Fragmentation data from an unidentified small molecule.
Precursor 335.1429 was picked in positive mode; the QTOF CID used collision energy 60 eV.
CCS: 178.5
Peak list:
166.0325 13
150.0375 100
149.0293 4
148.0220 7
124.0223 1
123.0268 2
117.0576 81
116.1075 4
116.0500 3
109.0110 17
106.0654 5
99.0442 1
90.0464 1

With [M+H]+ as the ion type, we get M = 335.1429 - 1.0073 = 334.1356.
61 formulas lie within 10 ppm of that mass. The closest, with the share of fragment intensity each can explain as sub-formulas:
C10H22N8OS2 -0.5 ppm, 94%
C17H22N2O3S +1.5 ppm, 98%
C11H23N6O2PS +4.6 ppm, 98%
Fragment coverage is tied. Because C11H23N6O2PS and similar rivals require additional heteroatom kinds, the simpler C17H22N2O3S is chosen (+1.5 ppm; RDBE 8).
Fragment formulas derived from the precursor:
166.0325 C8H8NOS+, loss of C9H15NO2
150.0375 C8H8NS+, loss of C9H15NO3
148.0220 C8H6NS+, loss of C9H17NO3
117.0576 C8H7N+, loss of C9H16NO3S
109.0110 C6H5S+, loss of C11H18N2O3
These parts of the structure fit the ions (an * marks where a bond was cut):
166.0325 *N1C(=O)CSc2ccccc21
109.0110 *Sc1ccccc1*
Note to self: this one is CCC1CN(C(=O)CCN2C(=O)CSc3ccccc32)CCO1, C17H22N2O3S.
